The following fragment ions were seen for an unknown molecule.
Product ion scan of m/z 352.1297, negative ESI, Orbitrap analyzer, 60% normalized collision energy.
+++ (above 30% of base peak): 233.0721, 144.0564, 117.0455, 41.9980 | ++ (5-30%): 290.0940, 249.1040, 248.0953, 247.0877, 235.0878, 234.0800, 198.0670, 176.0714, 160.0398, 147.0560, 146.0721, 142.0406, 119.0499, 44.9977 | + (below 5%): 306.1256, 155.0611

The [M+HCOO]- assignment implies a neutral mass of 352.1297 - 44.9982 = 307.1315 Da.
Mass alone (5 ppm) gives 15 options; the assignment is C18H17N3O2, error -1.9 ppm, RDBE 12.
Main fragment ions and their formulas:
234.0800 C15H10N2O-, loss of C4H8NO3
233.0721 C15H9N2O-, loss of C4H9NO3
144.0564 C8H6N3-, loss of C11H12O4
117.0455 C7H5N2-, loss of C12H13NO4
41.9980 CNO-, loss of C18H18N2O3; cyanate
Assign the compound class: Benzodiazepines
Candidate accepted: COc1ccc(C2Nc3ccccc3NC3=C2C(=O)NC3)cc1, C18H17N3O2.
